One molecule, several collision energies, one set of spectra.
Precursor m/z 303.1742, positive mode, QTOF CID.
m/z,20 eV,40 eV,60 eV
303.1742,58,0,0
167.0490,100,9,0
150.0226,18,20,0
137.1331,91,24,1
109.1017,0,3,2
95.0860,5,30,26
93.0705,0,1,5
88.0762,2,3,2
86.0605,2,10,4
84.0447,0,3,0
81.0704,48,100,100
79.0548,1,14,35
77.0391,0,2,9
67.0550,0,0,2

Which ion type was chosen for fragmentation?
[M+H]+
Dominant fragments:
150.0226 C4H8NO3S+; 137.1331 C10H17+; 95.0860 C7H11+; 81.0704 C6H9+; 79.0548 C6H7+
Neutral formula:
C14H26N2O3S
Write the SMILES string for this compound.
CC1(C)C2CCC1(C)C(NS(=O)(=O)N1CCOCC1)C2
